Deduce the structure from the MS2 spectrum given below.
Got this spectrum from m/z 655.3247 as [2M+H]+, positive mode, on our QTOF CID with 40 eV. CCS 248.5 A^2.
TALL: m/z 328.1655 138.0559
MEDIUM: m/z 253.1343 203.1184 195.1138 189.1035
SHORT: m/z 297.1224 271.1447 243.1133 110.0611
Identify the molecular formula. C18H21N3O3. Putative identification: N-methyl-5-{[methyl(2-oxo-1-phenylpyrrolidin-3-yl)amino]methyl}furan-2-carboxamide. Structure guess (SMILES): CNC(=O)c1ccc(CN(C)C2CCN(c3ccccc3)C2=O)o1.
